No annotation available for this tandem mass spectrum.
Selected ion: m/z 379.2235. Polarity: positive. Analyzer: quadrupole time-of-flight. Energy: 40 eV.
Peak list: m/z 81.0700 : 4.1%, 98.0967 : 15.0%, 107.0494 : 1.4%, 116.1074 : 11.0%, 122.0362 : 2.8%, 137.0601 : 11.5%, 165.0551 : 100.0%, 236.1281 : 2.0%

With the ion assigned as [M+H]+, the free molecule has mass 379.2235 - 1.0073 = 378.2162.
Filtering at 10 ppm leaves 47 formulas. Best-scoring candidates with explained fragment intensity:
C20H30N2O5 +2.0 ppm, 100%
C18H27FN6O2 -4.6 ppm, 100%
C19H31N4O2P -5.9 ppm, 100%
Rather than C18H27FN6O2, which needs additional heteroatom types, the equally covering C20H30N2O5 is selected (+2.0 ppm, RDBE 7).
Candidate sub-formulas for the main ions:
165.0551 C9H9O3+, loss of C11H22N2O2
137.0601 C8H9O2+, loss of C12H22N2O3
116.1074 C6H14NO+, loss of C14H17NO4
98.0967 C6H12N+, loss of C14H19NO5
81.0700 C6H9+, loss of C14H22N2O5
Structural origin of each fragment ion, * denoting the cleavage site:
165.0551 *C(=O)c1cc(OC)cc(OC)c1
137.0601 *c1cc(OC)cc(OC)c1
116.1074 *NC1CCCCC1O
98.0967 *NC1CCCCC1*
Everything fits 2-[(3,5-dimethoxyphenyl)formamido]-N-(2-hydroxycyclohexyl)-3-methylbutanamide, C20H30N2O5, SMILES c1(OC)cc(OC)cc(C(=O)NC(C(=O)NC2CCCCC2O)C(C)C)c1.
